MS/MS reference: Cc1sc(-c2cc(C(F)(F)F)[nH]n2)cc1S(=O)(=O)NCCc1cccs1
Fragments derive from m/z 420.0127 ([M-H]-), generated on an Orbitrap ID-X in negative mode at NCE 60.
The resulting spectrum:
64.9697 367 HO2S-
124.0219 748
198.0397 169
229.0041 373 C9H4F3N2S-
230.0121 870
231.0199 999
309.9932 172 C9H7F3N3O2S2-
